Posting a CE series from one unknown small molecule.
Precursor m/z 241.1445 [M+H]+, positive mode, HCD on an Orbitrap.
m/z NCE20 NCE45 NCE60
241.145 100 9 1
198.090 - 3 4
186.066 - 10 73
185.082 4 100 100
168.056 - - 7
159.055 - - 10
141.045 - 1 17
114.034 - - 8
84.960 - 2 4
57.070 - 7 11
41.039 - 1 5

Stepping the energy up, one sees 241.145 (C14H17N4+) lose its lead to 185.082 (C10H9N4+).
1. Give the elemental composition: C14H16N4
2. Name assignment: Imiquimod
3. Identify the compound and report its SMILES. C(C(C)C)n1cnc2c(N)nc3ccccc3c21
